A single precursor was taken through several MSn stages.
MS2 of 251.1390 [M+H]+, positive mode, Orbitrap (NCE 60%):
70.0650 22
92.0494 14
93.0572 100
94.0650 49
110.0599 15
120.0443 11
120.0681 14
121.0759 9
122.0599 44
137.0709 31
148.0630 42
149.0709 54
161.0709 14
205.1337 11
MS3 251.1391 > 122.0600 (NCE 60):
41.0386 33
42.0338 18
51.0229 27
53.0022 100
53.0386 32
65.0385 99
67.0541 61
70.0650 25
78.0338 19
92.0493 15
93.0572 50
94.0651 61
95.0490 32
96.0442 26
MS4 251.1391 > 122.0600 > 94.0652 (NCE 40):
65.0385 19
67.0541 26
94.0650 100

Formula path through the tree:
C13H19N2O3+ -(C6H11NO2)-> C7H8NO+ -(CO)-> C6H8N+
1. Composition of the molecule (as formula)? C13H18N2O3
2. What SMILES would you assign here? Cc1cncc(C(=O)NC(CC(C)C)C(=O)O)c1
3. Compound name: (2R)-4-methyl-2-[(5-methylpyridin-3-yl)formamido]pentanoic acid
